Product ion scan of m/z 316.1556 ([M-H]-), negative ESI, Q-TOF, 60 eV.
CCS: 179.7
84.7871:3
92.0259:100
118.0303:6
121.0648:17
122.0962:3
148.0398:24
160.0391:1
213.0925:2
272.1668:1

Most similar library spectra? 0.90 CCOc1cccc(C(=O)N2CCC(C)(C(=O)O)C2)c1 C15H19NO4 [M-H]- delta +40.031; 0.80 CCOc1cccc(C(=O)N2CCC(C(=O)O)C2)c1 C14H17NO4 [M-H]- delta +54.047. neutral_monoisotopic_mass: 317.1627. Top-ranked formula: C18H23NO4. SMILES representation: CCOc1cccc(C(=O)N2CC3CCCCC3(C(=O)O)C2)c1.
